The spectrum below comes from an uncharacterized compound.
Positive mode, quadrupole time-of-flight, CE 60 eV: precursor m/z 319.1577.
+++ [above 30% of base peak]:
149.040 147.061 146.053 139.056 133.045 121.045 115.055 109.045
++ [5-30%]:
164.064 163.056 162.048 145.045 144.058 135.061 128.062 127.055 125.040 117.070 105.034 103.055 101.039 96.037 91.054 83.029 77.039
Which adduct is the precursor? [M+H]+
Precursor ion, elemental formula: C16H20FN4O2+
Q: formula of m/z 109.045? C7H6F+
Structurally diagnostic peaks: 109.045 = fluorobenzyl; 77.039 = phenyl
Which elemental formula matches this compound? C16H19FN4O2
Predicted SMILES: CCn1cc(C(=O)NC2CC(c3ccc(OC)c(F)c3)C2)nn1
